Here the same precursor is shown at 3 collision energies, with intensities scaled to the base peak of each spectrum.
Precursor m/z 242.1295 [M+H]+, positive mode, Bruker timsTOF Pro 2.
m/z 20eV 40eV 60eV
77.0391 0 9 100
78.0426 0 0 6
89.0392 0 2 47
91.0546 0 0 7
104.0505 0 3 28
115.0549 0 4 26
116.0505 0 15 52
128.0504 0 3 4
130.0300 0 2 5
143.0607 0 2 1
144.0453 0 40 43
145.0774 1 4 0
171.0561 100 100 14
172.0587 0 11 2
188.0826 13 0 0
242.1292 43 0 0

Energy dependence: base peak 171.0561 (C10H7N2O+) at low CE -> 77.0391 (C6H5+) at high CE.
{"formula": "C14H15N3O", "smiles": "O=C(NCC1CC1)c1c[nH]nc1-c1ccccc1"}
